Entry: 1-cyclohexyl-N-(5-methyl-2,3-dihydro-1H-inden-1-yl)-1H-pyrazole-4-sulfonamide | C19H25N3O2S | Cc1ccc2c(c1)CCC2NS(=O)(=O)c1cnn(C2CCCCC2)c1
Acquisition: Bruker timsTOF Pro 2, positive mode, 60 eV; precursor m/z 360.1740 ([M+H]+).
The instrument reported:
69.045,31 "C3H5N2+"
79.980,13 "H2NO2S+"
91.054,33 "C7H7+"
116.062,22 "C9H8+"
129.070,12 "C10H9+"
130.992,74 "C3H3N2O2S+"
131.086,100 "C10H11+"
148.018,37
